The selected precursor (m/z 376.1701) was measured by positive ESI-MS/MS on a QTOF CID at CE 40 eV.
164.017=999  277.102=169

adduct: [M+H]+
neutral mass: 375.1617
formula: C19H25N3O3S
smiles: C(C1CCCO1)N(CC(=O)N1CCCC1)Cc1csc(-c2ccoc2)n1
